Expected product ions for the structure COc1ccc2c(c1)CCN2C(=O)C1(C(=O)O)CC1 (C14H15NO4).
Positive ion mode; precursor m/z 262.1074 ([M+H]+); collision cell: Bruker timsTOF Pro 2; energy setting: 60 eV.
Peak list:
MZ: 77.039 79.055 95.012 104.050 105.058 106.066 117.058 133.053 134.060 135.068 144.081 154.067
height: 11 10 8 14 26 25 15 21 100 18 13 10
assignment: [C6H5+] [C6H7+] [C5H3O2+] [C7H6N+] [C7H7N+] [C7H8N+] [C8H7N+] [C8H7NO+] [C8H8NO+] [C8H9NO+] [C10H10N+] [C11H8N+]
CCS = 157.5
